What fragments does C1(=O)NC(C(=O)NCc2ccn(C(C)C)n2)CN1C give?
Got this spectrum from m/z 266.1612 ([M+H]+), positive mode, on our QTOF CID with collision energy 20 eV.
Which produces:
266.161:5 223.119:100 181.072:11 166.098:5 123.092:55 81.045:9
CCS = 165.7
